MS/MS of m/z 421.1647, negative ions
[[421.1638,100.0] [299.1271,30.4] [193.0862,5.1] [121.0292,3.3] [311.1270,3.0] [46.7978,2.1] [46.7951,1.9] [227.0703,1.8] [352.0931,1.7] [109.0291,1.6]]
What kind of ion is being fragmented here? [M-H]-. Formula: C25H26O6. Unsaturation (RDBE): 13. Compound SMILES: CC(C)=CCc1c(-c2ccc(O)cc2O)oc2c(CC=C(C)C)c(O)cc(O)c2c1=O. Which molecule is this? Mulberrin. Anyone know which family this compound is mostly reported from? Moraceae. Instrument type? Orbitrap ID-X. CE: 20% (normalized).
